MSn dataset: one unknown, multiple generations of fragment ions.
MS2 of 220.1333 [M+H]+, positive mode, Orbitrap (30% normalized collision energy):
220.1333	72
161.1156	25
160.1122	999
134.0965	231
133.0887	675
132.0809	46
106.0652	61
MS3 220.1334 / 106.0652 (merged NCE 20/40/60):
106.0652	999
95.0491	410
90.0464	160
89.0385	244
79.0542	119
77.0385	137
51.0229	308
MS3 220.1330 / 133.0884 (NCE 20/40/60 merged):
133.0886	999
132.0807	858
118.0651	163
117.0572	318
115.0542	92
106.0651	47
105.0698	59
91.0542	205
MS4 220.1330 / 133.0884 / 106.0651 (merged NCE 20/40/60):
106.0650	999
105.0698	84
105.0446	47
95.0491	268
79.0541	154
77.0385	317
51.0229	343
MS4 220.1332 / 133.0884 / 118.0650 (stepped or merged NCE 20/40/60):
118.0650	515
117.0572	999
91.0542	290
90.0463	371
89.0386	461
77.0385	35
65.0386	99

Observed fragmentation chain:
C13H18NO2+, minus C6H10O2 gives C7H8N+
C13H18NO2+, minus C4H7O2 gives C9H11N+, minus C2H3 gives C7H8N+
C13H18NO2+, minus C4H7O2 gives C9H11N+, minus CH3 gives C8H8N+
{"formula": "C13H17NO2", "name": "3-(1,2,3,4-tetrahydroquinolin-1-yl)butanoic acid", "smiles": "CC(CC(=O)O)N1CCCc2ccccc21"}
